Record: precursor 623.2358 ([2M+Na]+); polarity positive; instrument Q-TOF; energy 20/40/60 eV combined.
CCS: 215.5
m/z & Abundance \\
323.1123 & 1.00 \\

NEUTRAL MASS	300.1222
FORMULA	C15H16N4O3
RDBE	10
SMILES	CC(NC(=O)Cn1cccn1)c1ccc2c(c1)NC(=O)CO2
